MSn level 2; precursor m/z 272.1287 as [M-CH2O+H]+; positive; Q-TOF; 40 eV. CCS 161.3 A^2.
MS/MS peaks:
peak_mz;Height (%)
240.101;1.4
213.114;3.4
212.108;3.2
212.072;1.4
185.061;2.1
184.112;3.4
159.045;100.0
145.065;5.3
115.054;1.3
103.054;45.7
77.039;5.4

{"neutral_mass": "301.1314", "precursor_ion": "C16H18NO3+", "fragments": "213.114 C14H15NO+, 159.045 C10H7O2+, 145.065 C10H9O+, 103.054 C8H7+, 77.039 C6H5+", "diagnostic_ions": "77.039 = phenyl", "formula": "C17H19NO4", "rdbe": "9", "groups": "carboxylic acid, amide, benzene ring", "smiles": "O=C(O)c1ccc(CCNC(=O)C2CC3OC2C2CC32)cc1"}
